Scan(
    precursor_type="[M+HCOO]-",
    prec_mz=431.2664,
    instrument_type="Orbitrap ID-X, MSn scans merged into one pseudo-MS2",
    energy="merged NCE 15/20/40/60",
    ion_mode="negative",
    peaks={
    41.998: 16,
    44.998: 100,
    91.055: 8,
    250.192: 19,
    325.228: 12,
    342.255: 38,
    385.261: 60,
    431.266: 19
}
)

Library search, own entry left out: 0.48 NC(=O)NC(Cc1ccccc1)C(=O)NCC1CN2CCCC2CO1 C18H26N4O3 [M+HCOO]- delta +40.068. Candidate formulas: C22H34N4O2 (+0.1 ppm), C13H36FN8O2P (-0.2 ppm), C17H37F3N4S (-2.3 ppm), C12H35FN10OS (-4.7 ppm), C21H39ClN2O2 (-4.7 ppm); 16 CHNOPSFCl formulas within 5 ppm. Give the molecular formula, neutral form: C22H34N4O2. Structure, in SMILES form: CC1CCN(C2CCC(NC(=O)C(Cc3ccccc3)NC(N)=O)CC2)CC1.
